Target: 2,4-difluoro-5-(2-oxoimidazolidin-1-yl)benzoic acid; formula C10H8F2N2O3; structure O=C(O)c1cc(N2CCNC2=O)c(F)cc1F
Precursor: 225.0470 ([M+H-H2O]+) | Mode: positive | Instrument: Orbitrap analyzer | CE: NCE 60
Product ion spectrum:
141.0381 100 (C7H5F2N+); 109.0444 40 (C7H6F+); 140.0301 39 (C7H4F2N+); 101.0193 38; 127.0348 38; 173.0280 26 (C7H5F2NO2+); 123.0476 25 (C7H6FN+); 152.0503 19 (C8H7FNO+); 114.0271 19 (C6H4F2+); 134.0400 16 (C8H5FN+)
